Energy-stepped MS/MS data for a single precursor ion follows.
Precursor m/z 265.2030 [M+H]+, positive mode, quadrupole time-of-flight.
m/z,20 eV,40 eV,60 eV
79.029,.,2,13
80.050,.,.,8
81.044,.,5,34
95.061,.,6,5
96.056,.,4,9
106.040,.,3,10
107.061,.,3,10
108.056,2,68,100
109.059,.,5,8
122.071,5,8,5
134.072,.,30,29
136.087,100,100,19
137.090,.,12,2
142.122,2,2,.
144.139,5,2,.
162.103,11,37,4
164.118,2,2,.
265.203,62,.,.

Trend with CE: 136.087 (C7H10N3+) dominant early, 108.056 (C5H6N3+) dominant late.
1. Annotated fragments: 162.103 C9H12N3+; 136.087 C7H10N3+; 134.072 C7H8N3+; 108.056 C5H6N3+; 107.061 C6H7N2+; 106.040 C5H4N3+; 81.044 C4H5N2+; 79.029 C4H3N2+
2. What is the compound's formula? C14H24N4O
3. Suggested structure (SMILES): CC(C)C(O)CN1CCCN(c2cccnn2)CC1
